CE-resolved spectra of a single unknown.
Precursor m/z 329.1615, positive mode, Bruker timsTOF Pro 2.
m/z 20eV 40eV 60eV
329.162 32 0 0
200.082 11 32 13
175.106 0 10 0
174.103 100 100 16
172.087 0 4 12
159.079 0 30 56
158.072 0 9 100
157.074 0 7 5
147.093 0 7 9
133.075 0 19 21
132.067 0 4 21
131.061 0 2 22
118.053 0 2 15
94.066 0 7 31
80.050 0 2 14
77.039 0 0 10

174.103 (C10H12N3+) dominates at low energy and 158.072 (C9H8N3+) at high energy.
1. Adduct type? [M+H]+
2. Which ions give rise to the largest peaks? 200.082 C11H10N3O+, 174.103 C10H12N3+, 172.087 C10H10N3+, 158.072 C9H8N3+, 131.061 C8H7N2+, 118.053 C7H6N2+, 94.066 C6H8N+, 80.050 C5H6N+
3. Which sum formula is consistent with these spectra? C17H20N4O3
4. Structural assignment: N(C(=O)c1cc(C)n(-c2cnccn2)c1C)C1CC(C(=O)OC)C1
5. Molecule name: methyl (1r,3r)-3-[2,5-dimethyl-1-(pyrazin-2-yl)-1H-pyrrole-3-amido]cyclobutane-1-carboxylate
